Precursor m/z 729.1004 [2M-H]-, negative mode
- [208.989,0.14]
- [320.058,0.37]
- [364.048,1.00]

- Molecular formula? C14H14F3NO5S
- Calculate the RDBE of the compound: 7
- Structure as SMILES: O=C(O)C1CCCN(C(=O)c2ccc(S(=O)(=O)C(F)(F)F)cc2)C1
- Give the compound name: 1-(4-trifluoromethanesulfonylbenzoyl)piperidine-3-carboxylic acid
- Which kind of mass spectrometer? Bruker timsTOF Pro 2
- Energy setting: stepped 20/40/60 eV
- CCS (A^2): 242.3
